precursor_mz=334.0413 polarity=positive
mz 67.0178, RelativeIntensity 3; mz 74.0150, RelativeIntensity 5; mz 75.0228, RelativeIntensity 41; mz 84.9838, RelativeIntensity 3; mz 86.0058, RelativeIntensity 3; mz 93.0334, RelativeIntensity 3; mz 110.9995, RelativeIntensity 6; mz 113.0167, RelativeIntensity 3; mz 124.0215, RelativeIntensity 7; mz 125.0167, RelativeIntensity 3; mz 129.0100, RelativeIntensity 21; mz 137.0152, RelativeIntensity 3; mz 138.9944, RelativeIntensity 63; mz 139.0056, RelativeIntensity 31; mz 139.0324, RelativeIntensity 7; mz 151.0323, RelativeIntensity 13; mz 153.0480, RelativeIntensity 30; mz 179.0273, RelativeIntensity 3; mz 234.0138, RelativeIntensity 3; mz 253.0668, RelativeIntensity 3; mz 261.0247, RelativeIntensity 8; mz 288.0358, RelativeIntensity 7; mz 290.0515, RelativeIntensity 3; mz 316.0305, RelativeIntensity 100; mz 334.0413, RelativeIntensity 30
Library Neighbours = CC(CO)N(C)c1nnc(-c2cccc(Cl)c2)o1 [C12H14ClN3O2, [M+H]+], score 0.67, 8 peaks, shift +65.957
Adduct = [M+H]+
Candidate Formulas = C15H12ClN3O2S (+0.4 ppm), C13H14ClFNO4P (+2.2 ppm), C11H10F2N3O5P (+4.2 ppm); 46 CHNOPSFCl formulas within 5 ppm
Formula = C15H12ClN3O2S
Neutral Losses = H2O (water) to 316.0305
Smiles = Cc1nc2scc(C)n2c(=O)c1NC(=O)c1ccc(Cl)cc1
Instrument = Orbitrap ID-X, MSn scans merged into one pseudo-MS2
Collision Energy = NCE 20/30/40/60 merged
